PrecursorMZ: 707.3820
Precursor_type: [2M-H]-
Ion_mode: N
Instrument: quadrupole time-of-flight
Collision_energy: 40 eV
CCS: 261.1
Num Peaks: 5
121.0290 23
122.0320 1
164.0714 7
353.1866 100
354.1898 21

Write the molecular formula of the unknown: C21H26N2O3
Top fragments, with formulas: 353.1866 C21H25N2O3-, 164.0714 C9H10NO2-, 121.0290 C7H5O2-
Proposed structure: Cc1ccccc1C(C)(C)CNC(=O)N1CCOc2cc(O)ccc2C1
